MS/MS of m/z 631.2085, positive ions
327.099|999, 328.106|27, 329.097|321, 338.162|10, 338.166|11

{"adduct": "[2M+Na]+", "formula": "C15H17ClN4O", "instrument": "Bruker timsTOF Pro 2", "collision_energy": "20 eV", "ccs": "252.6"}
